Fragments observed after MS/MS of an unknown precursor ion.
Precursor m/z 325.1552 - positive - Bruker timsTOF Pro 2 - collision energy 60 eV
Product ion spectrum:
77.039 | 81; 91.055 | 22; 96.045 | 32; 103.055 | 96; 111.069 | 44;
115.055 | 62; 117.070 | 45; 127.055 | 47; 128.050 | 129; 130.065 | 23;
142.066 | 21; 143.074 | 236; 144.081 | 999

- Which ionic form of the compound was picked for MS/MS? [M+H]+
- Assigned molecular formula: C19H20N2O3
- Give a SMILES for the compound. COc1cc(NC(=O)Cc2cn(C)c3ccccc23)cc(OC)c1
- Which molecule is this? N-(3,5-dimethoxyphenyl)-2-(1-methyl-1H-indol-3-yl)acetamide
